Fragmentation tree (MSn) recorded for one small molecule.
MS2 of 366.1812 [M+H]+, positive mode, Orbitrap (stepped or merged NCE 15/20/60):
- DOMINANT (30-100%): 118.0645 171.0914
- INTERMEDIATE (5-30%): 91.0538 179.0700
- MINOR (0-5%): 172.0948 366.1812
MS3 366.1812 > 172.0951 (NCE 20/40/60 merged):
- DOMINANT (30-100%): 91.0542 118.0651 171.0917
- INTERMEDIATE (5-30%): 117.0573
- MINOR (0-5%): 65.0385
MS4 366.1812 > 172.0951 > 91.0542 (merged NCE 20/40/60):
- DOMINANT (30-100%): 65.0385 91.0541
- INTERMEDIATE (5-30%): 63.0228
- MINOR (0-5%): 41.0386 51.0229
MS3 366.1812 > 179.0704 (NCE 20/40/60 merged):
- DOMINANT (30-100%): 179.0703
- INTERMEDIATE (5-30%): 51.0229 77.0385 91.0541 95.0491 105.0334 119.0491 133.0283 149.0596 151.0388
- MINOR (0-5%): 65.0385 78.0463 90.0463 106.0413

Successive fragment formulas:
C21H24N3O3+ -(C11H13N3)-> C10H11O3+
1. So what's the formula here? C21H23N3O3
2. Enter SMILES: c1ccccc1-c1cnc(C(C)NCc2ccc(OC)c(C(=O)OC)c2)[nH]1
